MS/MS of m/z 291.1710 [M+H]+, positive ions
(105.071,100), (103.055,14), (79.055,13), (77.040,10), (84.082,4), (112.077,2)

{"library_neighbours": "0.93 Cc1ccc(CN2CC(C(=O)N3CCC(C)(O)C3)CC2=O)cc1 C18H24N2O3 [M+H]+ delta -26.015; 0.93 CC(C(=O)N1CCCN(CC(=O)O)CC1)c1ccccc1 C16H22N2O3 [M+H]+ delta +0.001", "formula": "C16H22N2O3", "fragments": "105.071 C8H9+; 103.055 C8H7+; 79.055 C6H7+", "diagnostic_ions": "77.040 = phenyl", "groups": "amide; benzene ring; pyrrolidine", "smiles": "C(=O)(COCCc1ccccc1)N1CC(C)C(C(N)=O)C1", "instrument": "Bruker timsTOF Pro 2", "collision_energy": "40 eV", "ccs": "167.8"}
